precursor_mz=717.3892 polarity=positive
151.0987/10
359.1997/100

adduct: [2M+H]+
neutral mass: 358.1917
formula: C18H23FN6O
smiles: Cc1nnc2n1CC(C(=O)N1CCN(c3ccc(F)cc3)CC1)N(C)C2
instrument: Bruker timsTOF Pro 2
collision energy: 20/40/60 eV combined
ccs: 284.9
